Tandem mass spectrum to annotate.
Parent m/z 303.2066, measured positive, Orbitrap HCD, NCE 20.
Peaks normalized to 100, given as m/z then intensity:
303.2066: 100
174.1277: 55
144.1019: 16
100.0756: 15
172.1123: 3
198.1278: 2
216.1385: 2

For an [M+H]+ ion, the uncharged species has mass 303.2066 - 1.0073 = 302.1993 Da.
Within 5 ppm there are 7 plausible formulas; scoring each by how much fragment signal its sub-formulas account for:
C18H26N2O2 -0.3 ppm, 100%
C15H27FN2O3 -4.1 ppm, 33%
C11H23FN8O +4.8 ppm, 79%
m/z 144.1019: C7H14NO2+ (C18H26N2O2); unassigned (C11H23FN8O).
Of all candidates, C18H26N2O2 explains the product ions best (-0.3 ppm, RDBE 7).
Major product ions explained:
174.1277 C12H16N+, loss of C6H11NO2
172.1123 C12H14N+, loss of C6H13NO2
144.1019 C7H14NO2+, loss of C11H13N
100.0756 C5H10NO+, loss of C13H17NO; methylene-morpholinium
Confirmed: Cc1ccc2c(c1)c(C)c(C)n2CC(O)CN1CCOCC1 (C18H26N2O2).
